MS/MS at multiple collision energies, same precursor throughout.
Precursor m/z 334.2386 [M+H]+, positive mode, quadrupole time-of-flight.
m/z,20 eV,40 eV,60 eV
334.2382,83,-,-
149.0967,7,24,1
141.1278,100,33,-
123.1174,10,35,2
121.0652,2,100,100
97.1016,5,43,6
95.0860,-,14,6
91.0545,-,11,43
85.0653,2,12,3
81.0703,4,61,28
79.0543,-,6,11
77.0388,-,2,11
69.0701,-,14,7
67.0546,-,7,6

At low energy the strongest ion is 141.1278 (C9H17O+), but at high energy 121.0652 (C8H9O+) outgrows it.
Question: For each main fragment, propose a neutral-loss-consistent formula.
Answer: 149.0967 C10H13O+; 141.1278 C9H17O+; 123.1174 C9H15+; 121.0652 C8H9O+; 97.1016 C7H13+; 95.0860 C7H11+; 91.0545 C7H7+; 85.0653 C5H9O+
Question: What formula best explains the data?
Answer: C20H31NO3
Question: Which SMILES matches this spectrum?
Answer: C(C)(C)(CC1CCOCC1)C(=O)NC(C)Cc1cccc(OC)c1
